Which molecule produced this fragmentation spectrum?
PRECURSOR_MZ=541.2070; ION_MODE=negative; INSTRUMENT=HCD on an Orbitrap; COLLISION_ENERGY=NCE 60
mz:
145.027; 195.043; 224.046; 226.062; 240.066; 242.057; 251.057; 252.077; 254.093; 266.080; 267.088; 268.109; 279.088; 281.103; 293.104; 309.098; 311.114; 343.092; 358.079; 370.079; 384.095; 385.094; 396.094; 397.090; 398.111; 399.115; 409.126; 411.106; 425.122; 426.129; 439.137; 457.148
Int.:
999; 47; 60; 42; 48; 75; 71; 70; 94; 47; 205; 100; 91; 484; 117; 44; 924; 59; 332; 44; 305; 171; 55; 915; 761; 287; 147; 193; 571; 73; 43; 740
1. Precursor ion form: [M-H]-
2. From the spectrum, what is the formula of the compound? C28H29F3N4O4
3. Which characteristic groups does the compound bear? amide, aniline nitrogen, benzene ring, pyridine, morpholine, trifluoromethyl
4. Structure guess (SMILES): Cc1ncc(NC(=O)c2cccc(C(F)(F)F)c2)cc1-c1cnc(OC2CCOCC2)c(N2CCOCC2)c1
